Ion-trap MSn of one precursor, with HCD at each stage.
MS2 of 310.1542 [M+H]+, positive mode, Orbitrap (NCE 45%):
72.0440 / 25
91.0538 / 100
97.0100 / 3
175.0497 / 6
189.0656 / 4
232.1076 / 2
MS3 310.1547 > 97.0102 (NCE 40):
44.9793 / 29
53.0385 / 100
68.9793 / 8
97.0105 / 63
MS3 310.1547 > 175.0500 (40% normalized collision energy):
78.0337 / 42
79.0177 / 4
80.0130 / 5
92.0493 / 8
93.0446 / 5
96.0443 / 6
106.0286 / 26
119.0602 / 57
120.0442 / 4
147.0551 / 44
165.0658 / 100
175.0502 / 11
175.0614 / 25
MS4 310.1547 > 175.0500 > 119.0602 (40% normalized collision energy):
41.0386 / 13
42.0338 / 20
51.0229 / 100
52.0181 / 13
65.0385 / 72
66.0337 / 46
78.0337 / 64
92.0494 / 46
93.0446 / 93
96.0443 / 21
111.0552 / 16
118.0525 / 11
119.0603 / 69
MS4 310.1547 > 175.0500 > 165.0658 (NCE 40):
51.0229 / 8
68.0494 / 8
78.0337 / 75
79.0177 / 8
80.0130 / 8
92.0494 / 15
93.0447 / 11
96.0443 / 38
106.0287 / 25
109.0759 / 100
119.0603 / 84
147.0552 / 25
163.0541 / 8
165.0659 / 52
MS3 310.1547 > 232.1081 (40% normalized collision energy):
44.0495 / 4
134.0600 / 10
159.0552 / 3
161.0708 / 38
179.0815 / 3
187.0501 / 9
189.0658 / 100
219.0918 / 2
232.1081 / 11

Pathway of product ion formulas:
C18H20N3O2+ -(C9H13N)-> C9H7N2O2+ -(C2O2)-> C7H7N2+
C18H20N3O2+ -(C6H6)-> C12H14N3O2+
Candidate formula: C18H19N3O2. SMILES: Cc1nc2c(O)cc(C(=O)N(C)C)cc2n1Cc1ccccc1.
